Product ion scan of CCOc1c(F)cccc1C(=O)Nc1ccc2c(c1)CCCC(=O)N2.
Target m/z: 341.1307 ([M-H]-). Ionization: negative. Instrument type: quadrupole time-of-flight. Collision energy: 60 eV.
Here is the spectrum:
major [> 30 %]: 111.026 [C6H4FO-] / 175.088 [C10H11N2O-] / 159.056 [C9H7N2O-] / 157.041 | moderate [5–30 %]: 91.019 [C6H3O-] / 75.024 [C6H3-] / 119.062 [C7H7N2-] / 95.030 [C6H4F-] | minor [≤ 5 %]: 201.067 [C11H9N2O2-] / 311.085 [C17H12FN2O3-] / 173.037 / 183.057 [C11H7N2O-] / 147.056 [C8H7N2O-]
Ion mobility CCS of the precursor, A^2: 186.6
